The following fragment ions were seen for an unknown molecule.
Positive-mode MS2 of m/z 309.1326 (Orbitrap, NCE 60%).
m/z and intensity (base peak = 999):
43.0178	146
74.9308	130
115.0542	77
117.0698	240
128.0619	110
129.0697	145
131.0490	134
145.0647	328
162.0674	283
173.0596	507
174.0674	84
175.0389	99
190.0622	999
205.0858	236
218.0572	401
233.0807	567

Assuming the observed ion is [M+H]+, M is 309.1326 - 1.0073 = 308.1253 Da.
5 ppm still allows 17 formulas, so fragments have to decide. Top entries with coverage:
C10H21N4O5P +1.2 ppm, 66%
C16H20O6 -2.2 ppm, 97%
C9H17FN6O5 +2.8 ppm, 87%
C7H19F3N6O2S +3.6 ppm, 68%
With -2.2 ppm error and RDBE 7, C16H20O6 fits the fragments better than the alternatives.
Fragment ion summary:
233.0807 C13H13O4+, loss of C3H8O2
218.0572 C12H10O4+, loss of C4H11O2
205.0858 C12H13O3+, loss of C4H8O3
190.0622 C11H10O3+, loss of C5H11O3
173.0596 C11H9O2+, loss of C5H12O4
162.0674 C10H10O2+, loss of C6H11O4
145.0647 C10H9O+, loss of C6H12O5
Verdict: COCCOCCc1c(C)c2cc(OC)c(O)cc2oc1=O (formula C16H20O6).
